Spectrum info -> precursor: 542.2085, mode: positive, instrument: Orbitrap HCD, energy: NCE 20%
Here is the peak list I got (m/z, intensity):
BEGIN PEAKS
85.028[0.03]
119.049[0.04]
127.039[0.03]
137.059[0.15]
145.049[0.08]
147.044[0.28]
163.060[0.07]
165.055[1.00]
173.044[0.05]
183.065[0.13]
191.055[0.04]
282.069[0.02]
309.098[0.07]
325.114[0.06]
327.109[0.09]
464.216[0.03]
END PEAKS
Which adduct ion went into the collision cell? [M+NH4]+
Give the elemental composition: C21H32O15
Which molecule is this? Rehmannioside A
Can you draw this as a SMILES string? OC1C(COC2OC(CO)C(O)C(O)C2O)OC(OC2OC=CC3C(O)C4OC4(CO)C23)C(O)C1O
